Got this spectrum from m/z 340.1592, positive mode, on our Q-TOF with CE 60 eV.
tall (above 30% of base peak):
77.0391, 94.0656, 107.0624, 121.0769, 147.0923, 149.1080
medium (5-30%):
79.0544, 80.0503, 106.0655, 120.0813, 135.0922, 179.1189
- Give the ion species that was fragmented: [M+H]+
- Give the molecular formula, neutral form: C15H19F2N5O2
- Compound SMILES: COCCn1ncc2c1C(NC(=O)c1ccnn1C(F)F)CCC2
